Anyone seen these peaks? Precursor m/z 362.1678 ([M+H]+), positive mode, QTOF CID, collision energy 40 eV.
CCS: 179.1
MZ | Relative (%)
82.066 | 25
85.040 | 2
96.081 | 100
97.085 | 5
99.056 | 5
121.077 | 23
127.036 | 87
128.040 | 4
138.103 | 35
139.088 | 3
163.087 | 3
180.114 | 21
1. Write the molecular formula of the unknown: C19H21F2N3O2
2. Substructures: amide, benzene ring, pyrrolidine, aryl fluoride
3. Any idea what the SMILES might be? C1CC2CCN(C(=O)CCCc3c(F)cccc3F)C12c1nnc(C)o1
